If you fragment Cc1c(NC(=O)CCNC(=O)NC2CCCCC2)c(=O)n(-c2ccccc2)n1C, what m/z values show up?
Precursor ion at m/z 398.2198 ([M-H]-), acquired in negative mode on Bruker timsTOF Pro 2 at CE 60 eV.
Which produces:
<peaks>
81.0463 / 46
92.0507 / 999
107.0251 / 32
200.0842 / 52
214.0619 / 325
229.0842 / 22
</peaks>
Collision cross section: 202.0
